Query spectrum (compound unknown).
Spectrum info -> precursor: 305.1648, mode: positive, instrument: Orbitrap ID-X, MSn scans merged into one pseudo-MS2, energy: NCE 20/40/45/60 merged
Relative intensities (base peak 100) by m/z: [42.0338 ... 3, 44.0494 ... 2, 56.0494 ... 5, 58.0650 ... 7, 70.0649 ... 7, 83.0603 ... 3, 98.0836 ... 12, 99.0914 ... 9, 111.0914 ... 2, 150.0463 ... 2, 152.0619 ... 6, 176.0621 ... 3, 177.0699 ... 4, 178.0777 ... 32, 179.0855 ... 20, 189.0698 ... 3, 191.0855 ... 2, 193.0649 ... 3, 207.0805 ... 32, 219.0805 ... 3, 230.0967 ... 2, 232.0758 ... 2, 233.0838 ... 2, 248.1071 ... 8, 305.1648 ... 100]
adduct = [M+H]+
formula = C20H20N2O
smiles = c1cccc2cc(N3CCN(C)CC3)c3ccccc3c(=O)c12
